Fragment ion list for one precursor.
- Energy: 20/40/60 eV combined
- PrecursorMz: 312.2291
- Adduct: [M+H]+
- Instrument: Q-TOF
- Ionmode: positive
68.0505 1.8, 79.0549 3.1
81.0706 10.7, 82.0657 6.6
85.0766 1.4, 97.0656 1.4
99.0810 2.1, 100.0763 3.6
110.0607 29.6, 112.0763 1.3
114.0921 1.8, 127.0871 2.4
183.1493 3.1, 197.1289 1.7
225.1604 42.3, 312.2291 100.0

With [M+H]+ as the ion type, we get M = 312.2291 - 1.0073 = 311.2218.
12 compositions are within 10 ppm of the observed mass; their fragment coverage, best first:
C16H29N3O3 +3.0 ppm, 100%
C21H29NO -9.9 ppm, 55%
C9H26FN9O2 +7.9 ppm, 50%
C10H30N7O2P +6.3 ppm, 48%
The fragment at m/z 225.1604 argues against C21H29NO, since only C16H29N3O3 gives a fit, namely C12H21N2O2+.
Top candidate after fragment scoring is C16H29N3O3 at +3.0 ppm with RDBE 4.
Product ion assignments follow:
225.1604 C12H21N2O2+, loss of morpholine (C4H9NO)
183.1493 C10H19N2O+, loss of C6H11NO2
110.0607 C6H8NO+, loss of C10H22N2O2
100.0763 C5H10NO+, loss of C11H20N2O2; methylene-morpholinium
82.0657 C5H8N+, loss of C11H22N2O3
81.0706 C6H9+, loss of C10H21N3O3
79.0549 C6H7+, loss of C10H23N3O3
Annotated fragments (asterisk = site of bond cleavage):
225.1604 *CCN1CC(NC2CCCOCC2)CC1=O
110.0607 *CCN1CC(*)CC1=O
100.0763 *CN1CCOCC1
ID: C1CC(NC2CC(=O)N(CCN3CCOCC3)C2)CCCO1  FORMULA: C16H29N3O3
Isomers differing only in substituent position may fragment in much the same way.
